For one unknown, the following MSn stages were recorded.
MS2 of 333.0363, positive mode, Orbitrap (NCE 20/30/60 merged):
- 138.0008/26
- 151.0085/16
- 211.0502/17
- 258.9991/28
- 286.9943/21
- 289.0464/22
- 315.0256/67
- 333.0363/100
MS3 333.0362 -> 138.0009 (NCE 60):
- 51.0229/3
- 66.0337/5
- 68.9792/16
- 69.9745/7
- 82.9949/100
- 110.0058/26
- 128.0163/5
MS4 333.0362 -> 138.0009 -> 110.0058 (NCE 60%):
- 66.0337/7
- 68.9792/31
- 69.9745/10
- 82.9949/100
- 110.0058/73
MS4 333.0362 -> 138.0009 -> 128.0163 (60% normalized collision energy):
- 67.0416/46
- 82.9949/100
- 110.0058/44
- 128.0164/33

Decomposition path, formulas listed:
C15H13N2O3S2+ -(C9H9NO2S)-> C6H4NOS+ -(CO)-> C5H4NS+
ADDUCT: [M+H]+
FORMULA: C15H12N2O3S2
SMILES: CCOc1ccc2nc(Sc3ncccc3C(=O)O)sc2c1
